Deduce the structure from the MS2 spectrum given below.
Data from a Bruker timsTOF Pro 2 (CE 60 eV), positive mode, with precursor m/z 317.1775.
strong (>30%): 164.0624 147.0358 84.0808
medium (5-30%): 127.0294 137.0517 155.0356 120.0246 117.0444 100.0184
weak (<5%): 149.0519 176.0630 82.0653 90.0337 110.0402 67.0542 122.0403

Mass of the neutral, [M+H]+ basis: 317.1775 - 1.0073 = 316.1702 Da
Candidate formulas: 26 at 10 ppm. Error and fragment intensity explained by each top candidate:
C17H21FN4O +0.9 ppm, 100%
C20H20N4 +4.5 ppm, 65%
C12H24N6O2S +6.6 ppm, 96%
Record: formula C17H21FN4O; mass accuracy +0.9 ppm; RDBE 9; chosen by fragment support.
Key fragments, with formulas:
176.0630 C9H7FN3+, loss of C8H15NO
164.0624 C8H7FN3+, loss of C9H15NO
149.0519 C8H6FN2+, loss of C9H16N2O
147.0358 C8H4FN2+, loss of C9H18N2O
127.0294 C8H3N2+, loss of C9H19FN2O
84.0808 C5H10N+, loss of C12H12FN3O; tetrahydropyridinium (piperidine type)
Cleaved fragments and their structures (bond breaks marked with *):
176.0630 *C(*)Nc1ncnc2cccc(F)c12
164.0624 *Nc1ncnc2cccc(F)c12
149.0519 *c1ncnc2cccc(F)c12
147.0358 *c1ncnc2cccc(F)c12
All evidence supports C17H21FN4O with the connectivity CC(C)C(=O)N1CCC(Nc2ncnc3cccc(F)c23)CC1.
